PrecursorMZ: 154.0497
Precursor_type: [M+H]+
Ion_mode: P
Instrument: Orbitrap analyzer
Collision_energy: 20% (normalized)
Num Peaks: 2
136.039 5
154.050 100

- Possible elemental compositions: C5H9F2NS (+0.3 ppm), C7H7NO3 (-1.1 ppm)
- Neutral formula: C7H7NO3
- Present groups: carboxylic acid, pyridine
- What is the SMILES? Cc1c[nH]cc(C(=O)O)c1=O
